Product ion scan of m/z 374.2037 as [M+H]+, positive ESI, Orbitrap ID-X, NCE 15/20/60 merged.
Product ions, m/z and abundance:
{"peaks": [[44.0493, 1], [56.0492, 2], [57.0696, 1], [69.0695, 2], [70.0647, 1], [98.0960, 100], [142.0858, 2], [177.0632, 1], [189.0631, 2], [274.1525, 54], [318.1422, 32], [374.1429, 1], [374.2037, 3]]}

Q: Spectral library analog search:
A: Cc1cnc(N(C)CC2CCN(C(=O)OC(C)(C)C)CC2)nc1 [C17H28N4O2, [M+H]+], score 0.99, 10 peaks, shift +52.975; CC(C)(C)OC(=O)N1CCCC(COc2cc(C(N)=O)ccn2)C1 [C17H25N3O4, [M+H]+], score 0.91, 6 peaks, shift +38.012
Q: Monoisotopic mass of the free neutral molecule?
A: 373.1977
Q: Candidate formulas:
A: C15H27N5O6 (+0.8 ppm), C13H29F2N5O3S (+1.4 ppm), C16H23N9O2 (-2.8 ppm), C18H26F3N3O2 (-3.5 ppm); 26 CHNOPSFCl formulas within 5 ppm
Q: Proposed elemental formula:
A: C18H26F3N3O2
Q: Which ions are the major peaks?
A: 318.1422 C14H19F3N3O2+, 274.1525 C13H19F3N3+, 98.0960 C6H12N+
Q: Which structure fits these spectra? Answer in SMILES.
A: CN(CC1CCN(C(=O)OC(C)(C)C)CC1)c1cc(C(F)(F)F)ccn1
